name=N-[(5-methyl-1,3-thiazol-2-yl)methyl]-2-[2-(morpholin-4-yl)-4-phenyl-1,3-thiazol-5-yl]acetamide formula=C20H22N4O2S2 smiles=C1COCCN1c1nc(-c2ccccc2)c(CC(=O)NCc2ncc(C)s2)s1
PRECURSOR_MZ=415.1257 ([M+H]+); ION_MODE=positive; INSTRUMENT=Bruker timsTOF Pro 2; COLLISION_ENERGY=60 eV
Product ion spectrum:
mz <- c(86.006, 112.022, 115.055, 147.027, 149.024, 202.058, 215.064, 259.090)
y <- c(4, 11, 4, 100, 6, 5, 4, 31)
assignment <- c("C3H4NS+", "C5H6NS+", NA, NA, NA, NA, "C12H11N2S+", "C14H15N2OS+")
